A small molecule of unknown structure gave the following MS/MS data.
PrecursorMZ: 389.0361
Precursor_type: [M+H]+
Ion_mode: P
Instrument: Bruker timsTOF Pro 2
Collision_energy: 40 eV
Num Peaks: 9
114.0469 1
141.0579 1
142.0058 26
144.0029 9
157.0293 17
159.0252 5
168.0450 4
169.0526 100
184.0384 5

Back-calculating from [M+H]+, 389.0361 - 1.0073 yields a neutral mass of 388.0288 Da.
233 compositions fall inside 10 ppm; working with C18H13ClN2O4S (+0.9 ppm; RDBE 13).
Annotated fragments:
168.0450 C11H6NO+, loss of C7H8ClNO3S
142.0058 C6H5ClNO+, loss of C12H9NO3S
Identified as c1ccc2c3c(ccc(S(=O)(=O)Nc4ccc(OC)c(Cl)c4)c13)NC2=O (molecular formula C18H13ClN2O4S).
